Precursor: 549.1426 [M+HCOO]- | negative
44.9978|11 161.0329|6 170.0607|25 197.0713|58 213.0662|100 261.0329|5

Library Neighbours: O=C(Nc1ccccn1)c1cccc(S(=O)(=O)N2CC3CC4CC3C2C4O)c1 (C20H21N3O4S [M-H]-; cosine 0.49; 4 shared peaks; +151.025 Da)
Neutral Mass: 504.1443
Formula: C24H23F3N4O3S
Precursor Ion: C25H24F3N4O5S-
Groups: amide, sulfone, benzene ring, pyridine, trifluoromethyl
Smiles: NC(=O)c1cc(-c2ccc(S(=O)(=O)C3CCC(Nc4ccc(C(F)(F)F)cn4)CC3)cc2)ccn1
Name: CCR6 inhibitor 1
Instrument: Orbitrap ID-X
Collision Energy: NCE 60
